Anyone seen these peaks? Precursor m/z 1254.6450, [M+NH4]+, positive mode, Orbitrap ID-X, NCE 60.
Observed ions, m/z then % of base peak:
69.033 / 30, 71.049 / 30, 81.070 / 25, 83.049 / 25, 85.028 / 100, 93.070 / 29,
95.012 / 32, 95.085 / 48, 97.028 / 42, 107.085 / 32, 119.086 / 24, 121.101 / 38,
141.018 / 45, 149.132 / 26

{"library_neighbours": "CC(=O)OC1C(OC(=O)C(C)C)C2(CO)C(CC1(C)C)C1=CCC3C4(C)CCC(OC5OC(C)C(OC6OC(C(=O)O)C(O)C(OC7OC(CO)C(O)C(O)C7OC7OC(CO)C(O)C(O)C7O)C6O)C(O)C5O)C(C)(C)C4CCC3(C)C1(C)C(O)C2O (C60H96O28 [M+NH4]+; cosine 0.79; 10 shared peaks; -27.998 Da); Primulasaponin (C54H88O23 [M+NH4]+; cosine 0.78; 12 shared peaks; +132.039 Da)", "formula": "C59H96O27", "class": "Prenol lipids / Terpene glycosides", "np_class": "Terpenoids / Triterpenoids", "smiles": "CC1OC(OC2C(OC3C(O)C(C(=O)O)OC(OC4CCC5(C)C(CCC6(C)C5CCC57OCC8(CCC(C)(C)CC85)C(O)CC67C)C4(C)C)C3OC3OC(CO)C(OC4OCC(O)C(O)C4O)C(O)C3O)OC(CO)C(O)C2O)C(O)C(O)C1O", "name": "Primulic acid 2"}
